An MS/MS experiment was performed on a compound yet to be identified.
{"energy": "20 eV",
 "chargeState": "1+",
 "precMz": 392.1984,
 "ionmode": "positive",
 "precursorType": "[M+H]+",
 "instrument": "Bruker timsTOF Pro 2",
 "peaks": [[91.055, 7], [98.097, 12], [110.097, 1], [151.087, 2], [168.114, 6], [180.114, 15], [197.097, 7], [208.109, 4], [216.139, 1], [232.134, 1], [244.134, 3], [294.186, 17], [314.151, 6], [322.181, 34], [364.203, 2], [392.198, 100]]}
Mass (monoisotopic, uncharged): 391.1896. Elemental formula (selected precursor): C23H26N3O3+. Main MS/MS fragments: 322.181 C21H24NO2+, 294.186 C20H24NO+, 180.114 C9H14N3O+. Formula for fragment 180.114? C9H14N3O+. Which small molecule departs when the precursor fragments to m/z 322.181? C2H2N2O. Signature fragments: 91.055 = benzyl/tropylium. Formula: C23H25N3O3. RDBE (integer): 13. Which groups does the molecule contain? amide, benzene ring. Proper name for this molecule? 2-(2-benzylphenoxy)-1-[2-(1,2,4-oxadiazol-3-yl)azepan-1-yl]ethan-1-one. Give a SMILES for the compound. O=C(COc1ccccc1Cc1ccccc1)N1CCCCCC1c1ncon1.
